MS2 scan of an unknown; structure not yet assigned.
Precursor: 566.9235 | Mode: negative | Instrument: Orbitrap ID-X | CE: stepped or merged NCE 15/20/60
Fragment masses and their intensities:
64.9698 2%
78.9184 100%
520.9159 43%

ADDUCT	[M+HCOO]-
FORMULA	C20H16Br2N2O3S
CLASS	Anilides
NAME	RS-1
SMILES	O=C(Nc1ccc(Br)cc1)c1ccc(Br)c(S(=O)(=O)NCc2ccccc2)c1
